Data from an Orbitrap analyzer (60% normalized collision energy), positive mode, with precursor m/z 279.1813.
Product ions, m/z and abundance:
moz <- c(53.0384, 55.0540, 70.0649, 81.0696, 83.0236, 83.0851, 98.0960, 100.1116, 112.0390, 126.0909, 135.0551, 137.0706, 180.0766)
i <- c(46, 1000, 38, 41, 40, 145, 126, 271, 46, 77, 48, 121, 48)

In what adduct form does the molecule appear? [M+H]+
Precursor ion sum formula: C14H23N4O2+
Annotated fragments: 137.0706 C7H9N2O+; 100.1116 C6H14N+; 98.0960 C6H12N+; 83.0851 C6H11+; 55.0540 C4H7+
Identify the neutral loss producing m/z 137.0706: C7H14N2O
Which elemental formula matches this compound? C14H22N4O2
Unsaturation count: 6
Notes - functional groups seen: urea
Structure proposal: Cc1nnc(C2CC(NC(=O)N3CCCCCC3)C2)o1
